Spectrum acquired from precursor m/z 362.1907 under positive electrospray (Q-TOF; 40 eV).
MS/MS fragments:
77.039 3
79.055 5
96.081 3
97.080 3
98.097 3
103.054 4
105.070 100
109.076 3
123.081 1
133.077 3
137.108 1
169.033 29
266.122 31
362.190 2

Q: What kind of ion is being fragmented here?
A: [M+H]+
Q: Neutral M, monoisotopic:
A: 361.1824
Q: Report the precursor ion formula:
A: C19H28N3O2S+
Q: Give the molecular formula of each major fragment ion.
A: 266.122 C14H20NO2S+, 169.033 C8H9O2S+, 105.070 C8H9+
Q: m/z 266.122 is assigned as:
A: C14H20NO2S+
Q: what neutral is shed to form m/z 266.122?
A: C5H8N2
Q: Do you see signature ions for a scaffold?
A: 77.039 = phenyl
Q: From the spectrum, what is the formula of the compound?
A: C19H27N3O2S
Q: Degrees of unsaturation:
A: 8
Q: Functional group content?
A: sulfonamide; benzene ring; piperidine; pyrazole
Q: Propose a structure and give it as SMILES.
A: Cc1ccc(S(=O)(=O)N2CCC(Cn3nc(C)cc3C)CC2)c(C)c1
